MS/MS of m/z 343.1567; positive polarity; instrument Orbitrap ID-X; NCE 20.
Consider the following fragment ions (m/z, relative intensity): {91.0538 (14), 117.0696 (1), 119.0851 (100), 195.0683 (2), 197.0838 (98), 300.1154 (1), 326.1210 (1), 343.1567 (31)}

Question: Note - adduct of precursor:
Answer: [M+H]+
Question: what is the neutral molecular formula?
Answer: C20H23ClN2O
Question: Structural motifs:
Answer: amide; aniline nitrogen; benzene ring; piperazine; aryl chloride
Question: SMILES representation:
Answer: CCC(C(=O)N1CCN(c2cccc(Cl)c2)CC1)c1ccccc1
